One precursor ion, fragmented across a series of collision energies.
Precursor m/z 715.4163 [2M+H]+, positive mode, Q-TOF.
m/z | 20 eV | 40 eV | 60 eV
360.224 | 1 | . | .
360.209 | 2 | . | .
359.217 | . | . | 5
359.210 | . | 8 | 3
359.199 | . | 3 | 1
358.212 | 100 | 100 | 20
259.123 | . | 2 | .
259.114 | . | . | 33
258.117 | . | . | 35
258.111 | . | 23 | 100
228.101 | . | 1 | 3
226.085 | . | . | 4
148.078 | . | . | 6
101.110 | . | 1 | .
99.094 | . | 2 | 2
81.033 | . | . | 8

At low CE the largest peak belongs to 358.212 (C20H28N3O3+); by high CE, 258.111 (C15H16NO3+) is largest.
1. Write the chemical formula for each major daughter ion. 358.212 C20H28N3O3+, 258.111 C15H16NO3+
2. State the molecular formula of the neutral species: C20H27N3O3
3. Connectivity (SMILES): COCc1ccc(C(=O)NCc2ccc(CN3CCN(C)CC3)cc2)o1
